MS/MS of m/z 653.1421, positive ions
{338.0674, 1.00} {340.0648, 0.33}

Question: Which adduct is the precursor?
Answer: [2M+Na]+
Question: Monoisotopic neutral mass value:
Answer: 315.0775
Question: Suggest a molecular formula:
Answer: C16H14ClN3O2
Question: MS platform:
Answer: Bruker timsTOF Pro 2
Question: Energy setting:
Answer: 40 eV
Question: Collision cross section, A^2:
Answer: 249.8
